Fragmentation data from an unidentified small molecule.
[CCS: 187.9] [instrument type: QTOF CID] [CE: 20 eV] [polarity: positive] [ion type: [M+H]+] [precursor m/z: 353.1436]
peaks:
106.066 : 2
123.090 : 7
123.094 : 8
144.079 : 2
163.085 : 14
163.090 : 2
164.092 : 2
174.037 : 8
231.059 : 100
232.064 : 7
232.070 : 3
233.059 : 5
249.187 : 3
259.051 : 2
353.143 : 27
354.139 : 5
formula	C19H20N4OS
groups	amide, thioether, benzene ring, pyridine, imidazole
smiles	Cc1ccccc1-n1ccnc1SCC(=O)NC(C)c1ccccn1
